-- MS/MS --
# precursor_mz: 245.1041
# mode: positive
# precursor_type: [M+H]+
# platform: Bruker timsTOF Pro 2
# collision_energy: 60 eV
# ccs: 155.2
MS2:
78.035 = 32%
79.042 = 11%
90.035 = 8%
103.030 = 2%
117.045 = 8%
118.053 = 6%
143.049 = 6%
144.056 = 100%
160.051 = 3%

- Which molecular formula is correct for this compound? C12H12N4O2
- Substructures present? methoxy, pyridine, imidazole
- Structure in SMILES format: COC(C)c1nc(-c2cnc3ccccn23)no1
